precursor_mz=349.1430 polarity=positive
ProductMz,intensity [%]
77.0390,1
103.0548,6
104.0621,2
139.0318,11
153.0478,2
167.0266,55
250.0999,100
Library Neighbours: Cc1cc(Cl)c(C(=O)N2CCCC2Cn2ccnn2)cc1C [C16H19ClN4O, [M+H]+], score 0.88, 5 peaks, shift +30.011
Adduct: [M+H]+
Formula: C17H21ClN4O2
Fragments: 250.0999 C14H17ClNO+, 167.0266 C9H8ClO+, 139.0318 C8H8Cl+, 103.0548 C8H7+
Groups: amide, alcohol, benzene ring, pyrrolidine, aryl chloride
Smiles: Cc1cc(Cl)c(C(=O)N2CCCC2Cn2cc(CO)nn2)cc1C
Instrument: Bruker timsTOF Pro 2
Collision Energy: stepped 20/40/60 eV
Ccs: 182.0
